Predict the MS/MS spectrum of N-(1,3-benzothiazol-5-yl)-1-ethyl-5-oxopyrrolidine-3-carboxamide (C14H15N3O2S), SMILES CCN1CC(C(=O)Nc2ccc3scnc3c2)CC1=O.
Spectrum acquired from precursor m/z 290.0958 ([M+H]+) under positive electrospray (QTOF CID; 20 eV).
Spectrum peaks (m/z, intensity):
<pre>
- 233.038	100% [C11H9N2O2S+]
- 151.033	64% [C7H7N2S+]
- 290.097	50% [C14H16N3O2S+]
- 205.043	23% [C10H9N2OS+]
- 112.076	16% [C6H10NO+]
- 140.071	4% [C7H10NO2+]
</pre>
CCS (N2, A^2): 173.7
